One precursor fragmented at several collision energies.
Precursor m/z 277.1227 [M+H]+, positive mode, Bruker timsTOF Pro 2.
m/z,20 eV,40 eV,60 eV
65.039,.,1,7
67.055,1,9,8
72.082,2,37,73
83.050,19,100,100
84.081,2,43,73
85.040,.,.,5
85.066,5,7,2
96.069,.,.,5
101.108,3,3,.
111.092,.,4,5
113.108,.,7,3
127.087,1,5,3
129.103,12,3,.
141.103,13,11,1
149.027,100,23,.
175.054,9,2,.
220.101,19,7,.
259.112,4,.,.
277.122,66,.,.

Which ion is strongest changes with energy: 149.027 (C5H9O3S+) at the low end, 83.050 (C5H7O+) at the high end.
fragments: 220.101 C9H18NO3S+, 149.027 C5H9O3S+, 129.103 C6H13N2O+, 84.081 C5H10N+, 83.050 C5H7O+, 72.082 C4H10N+
formula: C11H20N2O4S
smiles: CC1(C)CNC(=O)C1NS(=O)(=O)CC1CCOC1
